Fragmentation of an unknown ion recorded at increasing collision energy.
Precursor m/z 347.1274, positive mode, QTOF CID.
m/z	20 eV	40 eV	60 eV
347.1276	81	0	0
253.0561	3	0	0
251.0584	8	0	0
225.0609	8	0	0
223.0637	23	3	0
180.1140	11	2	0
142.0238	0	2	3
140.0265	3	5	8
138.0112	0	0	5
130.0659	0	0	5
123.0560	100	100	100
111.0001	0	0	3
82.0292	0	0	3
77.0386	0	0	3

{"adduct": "[M+H]+", "fragments": "223.0637 C11H12ClN2O+; 180.1140 C9H14N3O+; 123.0560 C6H7N2O+", "formula": "C17H19ClN4O2", "smiles": "Cc1cc(C(=O)N(C)C2CCN(c3ccccc3Cl)C2=O)n(C)n1"}
